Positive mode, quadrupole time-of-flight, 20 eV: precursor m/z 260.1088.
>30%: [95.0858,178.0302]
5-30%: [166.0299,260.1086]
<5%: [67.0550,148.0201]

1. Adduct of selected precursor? [M+H-H2O]+
2. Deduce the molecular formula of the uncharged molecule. C15H16FNO3
3. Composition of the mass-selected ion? C15H15FNO2+
4. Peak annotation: 178.0302 C9H5FNO2+; 166.0299 C8H5FNO2+; 95.0858 C7H11+
5. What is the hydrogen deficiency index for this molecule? 8
6. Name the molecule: 5-fluoro-2-[(1-hydroxycyclohexyl)methyl]-2,3-dihydro-1H-isoindole-1,3-dione
7. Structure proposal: O=C1c2ccc(F)cc2C(=O)N1CC1(O)CCCCC1
